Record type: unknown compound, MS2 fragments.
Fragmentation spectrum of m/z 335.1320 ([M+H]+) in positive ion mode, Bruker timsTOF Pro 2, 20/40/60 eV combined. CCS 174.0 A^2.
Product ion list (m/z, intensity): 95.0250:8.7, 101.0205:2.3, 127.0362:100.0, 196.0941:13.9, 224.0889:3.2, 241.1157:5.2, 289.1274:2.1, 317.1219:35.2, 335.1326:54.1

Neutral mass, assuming [M+H]+: 335.1320 - 1.0073 = 334.1247 Da.
formula_candidates=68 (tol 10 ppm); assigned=C16H16F2N4O2; error=+1.8 ppm; rdbe=10
Working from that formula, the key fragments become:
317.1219 C16H15F2N4O+, loss of water (H2O)
241.1157 C12H15F2N2O+, loss of C4H2N2O
224.0889 C12H12F2NO+, loss of C4H5N3O
196.0941 C11H12F2N+, loss of C5H5N3O2
127.0362 C7H5F2+, loss of C9H12N4O2
Substructure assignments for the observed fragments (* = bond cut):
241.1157 *NC1CCCN(Cc2ccc(F)cc2F)C1=O
224.0889 *C1CCCN(Cc2ccc(F)cc2F)C1=O
127.0362 *Cc1ccc(F)cc1F
Identification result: N-{1-[(2,4-difluorophenyl)methyl]-2-oxopiperidin-3-yl}-1H-pyrazole-3-carboxamide (C16H16F2N4O2) with SMILES C(=O)(NC1CCCN(Cc2ccc(F)cc2F)C1=O)c1cc[nH]n1.
